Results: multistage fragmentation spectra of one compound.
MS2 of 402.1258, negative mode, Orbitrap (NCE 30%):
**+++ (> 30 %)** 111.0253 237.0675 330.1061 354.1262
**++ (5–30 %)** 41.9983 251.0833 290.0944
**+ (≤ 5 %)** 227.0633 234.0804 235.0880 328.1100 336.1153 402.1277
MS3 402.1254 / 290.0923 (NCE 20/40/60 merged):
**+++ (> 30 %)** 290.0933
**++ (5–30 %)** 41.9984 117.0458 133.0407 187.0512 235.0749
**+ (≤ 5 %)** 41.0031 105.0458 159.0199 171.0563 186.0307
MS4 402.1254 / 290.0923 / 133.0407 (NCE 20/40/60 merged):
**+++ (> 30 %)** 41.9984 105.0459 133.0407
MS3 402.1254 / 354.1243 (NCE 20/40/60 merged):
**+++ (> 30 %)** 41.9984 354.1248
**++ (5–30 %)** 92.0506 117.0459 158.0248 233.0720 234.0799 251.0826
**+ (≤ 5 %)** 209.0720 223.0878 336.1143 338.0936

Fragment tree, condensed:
C23H17FN3O3-, minus C6H5FO gives C17H12N3O2-
C23H17FN3O3-, minus CHFO gives C22H16N3O2-
What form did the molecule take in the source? [M-H]-. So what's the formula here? C23H18FN3O3. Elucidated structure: CC(Oc1ccccc1F)C(=O)Nc1ccc(-c2nc(-c3ccccc3)no2)cc1. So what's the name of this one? 2-(2-fluorophenoxy)-N-[4-(3-phenyl-1,2,4-oxadiazol-5-yl)phenyl]propanamide.
